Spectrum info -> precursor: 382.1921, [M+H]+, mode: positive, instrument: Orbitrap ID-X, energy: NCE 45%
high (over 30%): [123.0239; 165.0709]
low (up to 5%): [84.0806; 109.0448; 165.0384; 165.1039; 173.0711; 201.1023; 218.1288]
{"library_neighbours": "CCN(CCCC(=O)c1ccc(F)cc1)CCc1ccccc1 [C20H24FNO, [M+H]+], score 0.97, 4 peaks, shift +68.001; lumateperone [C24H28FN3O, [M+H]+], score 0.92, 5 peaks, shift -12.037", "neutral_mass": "381.1853", "formula": "C22H24FN3O2", "precursor_ion": "C22H25FN3O2+", "class": "Organic oxygen compounds > Organooxygen compounds > Carbonyl compounds", "name": "Benperidol", "smiles": "O=C(CCCN1CCC(n2c(=O)[nH]c3ccccc32)CC1)c1ccc(F)cc1"}
